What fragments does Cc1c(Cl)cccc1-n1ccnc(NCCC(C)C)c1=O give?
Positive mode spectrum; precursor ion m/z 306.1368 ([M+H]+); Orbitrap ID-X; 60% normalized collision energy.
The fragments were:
strong (>30%): 236.0582 [C11H11ClN3O+]
medium (5-30%): 41.0384 [C3H5+] 43.0541 [C3H7+] 67.0287 [C3H3N2+] 82.0396 [C3H4N3+] 94.0396 [C4H4N3+] 110.0345 [C4H4N3O+] 125.0149 [C7H6Cl+] 130.0648 131.0726 156.0677 [C10H8N2+] 158.0834 [C10H10N2+] 164.0258 183.0788 [C11H9N3+] 184.0629 184.0865 [C11H10N3+] 200.0814 [C11H10N3O+] 201.0892 [C11H11N3O+] 208.0633 [C10H11ClN3+] 218.0477 [C11H9ClN3+]
